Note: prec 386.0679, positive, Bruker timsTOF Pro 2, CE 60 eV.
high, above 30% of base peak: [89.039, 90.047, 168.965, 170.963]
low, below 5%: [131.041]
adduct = [M+H]+
neutral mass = 385.0601
precursor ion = C16H19BrF2N3O+
fragments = 168.965 C7H6Br+; 89.039 C7H5+
formula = C16H18BrF2N3O
rdbe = 8
groups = amide, benzene ring, pyrazole, aryl bromide
smiles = c1ccc(Br)c(CN(CCC)C(=O)Cn2ccc(C(F)F)n2)c1
